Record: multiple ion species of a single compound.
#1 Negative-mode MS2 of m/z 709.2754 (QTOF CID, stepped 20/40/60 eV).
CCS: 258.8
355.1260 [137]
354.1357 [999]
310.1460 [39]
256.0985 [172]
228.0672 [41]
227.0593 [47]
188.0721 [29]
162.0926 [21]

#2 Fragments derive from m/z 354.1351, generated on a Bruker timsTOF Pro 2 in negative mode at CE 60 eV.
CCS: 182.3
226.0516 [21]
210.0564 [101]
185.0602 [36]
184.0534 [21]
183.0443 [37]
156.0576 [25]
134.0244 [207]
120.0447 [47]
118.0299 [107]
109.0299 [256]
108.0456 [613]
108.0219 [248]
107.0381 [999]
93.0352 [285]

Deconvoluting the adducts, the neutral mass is 355.1413 from 709.2754 as [2M-H]-; 355.1424 from 354.1351 as [M-H]-.
formula: C20H21NO5
fragments: from the [M-H]- precursor, 109.0299 C6H5O2-, 108.0456 C6H6NO-, 108.0219 C6H4O2-, 107.0381 C6H5NO-, 93.0352 C6H5O-
smiles: CCOc1ccccc1Oc1ccccc1C(=O)N1CCC(C(=O)O)C1
